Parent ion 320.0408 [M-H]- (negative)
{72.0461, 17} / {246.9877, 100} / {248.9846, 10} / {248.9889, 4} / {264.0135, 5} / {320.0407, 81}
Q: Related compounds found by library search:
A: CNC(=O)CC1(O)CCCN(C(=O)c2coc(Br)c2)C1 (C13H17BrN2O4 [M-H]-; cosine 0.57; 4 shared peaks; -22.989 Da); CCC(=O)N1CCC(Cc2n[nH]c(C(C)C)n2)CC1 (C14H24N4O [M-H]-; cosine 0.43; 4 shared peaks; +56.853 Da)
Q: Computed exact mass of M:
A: 321.0477
Q: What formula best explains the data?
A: C14H16BrN3O
Q: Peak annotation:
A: 264.0135 C11H11BrN3-, 246.9877 C11H8BrN2-, 72.0461 C3H6NO-
Q: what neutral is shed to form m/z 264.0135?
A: C3H4O
Q: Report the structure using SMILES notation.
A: CCC(=O)NC(C)c1nc(-c2ccc(Br)cc2)c[nH]1
Q: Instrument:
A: Bruker timsTOF Pro 2
Q: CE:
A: 20 eV
Q: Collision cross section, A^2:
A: 171.8
